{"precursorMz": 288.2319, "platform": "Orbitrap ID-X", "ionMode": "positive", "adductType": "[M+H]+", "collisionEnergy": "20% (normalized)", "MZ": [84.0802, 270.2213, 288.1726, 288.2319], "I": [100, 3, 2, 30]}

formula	C19H29NO
precursor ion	C19H30NO+
neutral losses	H2O (water) to 270.2213
smiles	OC(CCN1CCCC1)(c1ccccc1)C1CCCCC1
name	PROCYCLIDINE
